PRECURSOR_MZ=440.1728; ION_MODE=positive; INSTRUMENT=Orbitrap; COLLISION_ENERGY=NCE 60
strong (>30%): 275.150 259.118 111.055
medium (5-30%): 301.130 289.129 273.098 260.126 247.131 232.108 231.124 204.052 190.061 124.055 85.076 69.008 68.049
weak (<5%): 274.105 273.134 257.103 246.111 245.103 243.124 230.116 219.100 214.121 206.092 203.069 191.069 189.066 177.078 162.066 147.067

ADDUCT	[M+H]+
FORMULA	C22H22FN5O4
SMILES	c1(=O)n(CC(=O)Nc2ccc(F)cc2)c2cc(OC)c(OC)cc2c2nc(CCC)nn12
